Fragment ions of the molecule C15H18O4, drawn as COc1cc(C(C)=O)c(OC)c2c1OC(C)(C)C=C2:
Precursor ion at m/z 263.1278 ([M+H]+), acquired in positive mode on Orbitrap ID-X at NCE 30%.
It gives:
abundant:
43.0179	206.0944	221.1180
less abundant:
161.0964	185.1330	189.0915	191.0708	203.1436	205.0865	233.0817	245.1179	263.1283
low abundance:
129.0700	174.0680	217.1230	231.1388
